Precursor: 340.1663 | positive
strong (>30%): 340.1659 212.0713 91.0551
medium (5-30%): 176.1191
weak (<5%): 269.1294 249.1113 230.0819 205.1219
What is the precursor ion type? [M+H]+. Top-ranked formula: C19H21N3O3. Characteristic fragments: 91.0551 = benzyl/tropylium. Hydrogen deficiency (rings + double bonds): 11. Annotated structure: c1ccccc1COc1ccc(C(=O)N2CC(=O)N(C)C(C)C2)nc1. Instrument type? Bruker timsTOF Pro 2. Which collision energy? 20/40/60 eV combined. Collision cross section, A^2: 186.0.
